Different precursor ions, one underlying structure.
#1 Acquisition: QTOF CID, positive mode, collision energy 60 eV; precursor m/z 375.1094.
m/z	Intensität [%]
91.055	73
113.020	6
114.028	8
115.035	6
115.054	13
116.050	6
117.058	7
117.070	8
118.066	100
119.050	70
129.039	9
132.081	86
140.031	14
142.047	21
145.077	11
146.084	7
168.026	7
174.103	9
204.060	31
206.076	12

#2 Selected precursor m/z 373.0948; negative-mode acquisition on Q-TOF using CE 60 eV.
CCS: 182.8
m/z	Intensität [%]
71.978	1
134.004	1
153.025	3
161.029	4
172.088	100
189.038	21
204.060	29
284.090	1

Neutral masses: 374.1021 from 375.1094 as [M+H]+; 374.1021 from 373.0948 as [M-H]-.
formula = C18H16F2N4OS
fragments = from the [M+H]+ precursor, 174.103 C10H12N3+, 142.047 C7H6F2N+, 140.031 C7H4F2N+, 114.028 C6H4F2+, 91.055 C7H7+
smiles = Cc1cccc(-c2nnc(SCC(=O)Nc3ccc(F)c(F)c3)n2C)c1
